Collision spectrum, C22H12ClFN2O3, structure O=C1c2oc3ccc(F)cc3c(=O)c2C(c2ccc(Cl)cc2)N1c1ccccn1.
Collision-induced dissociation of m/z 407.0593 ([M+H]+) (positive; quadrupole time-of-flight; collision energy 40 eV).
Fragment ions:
267.0578 100
295.0520 50
407.0613 20
379.0637 18
157.0390 17
78.0334 10
268.0570 8
241.0539 8
269.0481 7
285.0112 7
121.0409 7
206.0836 3
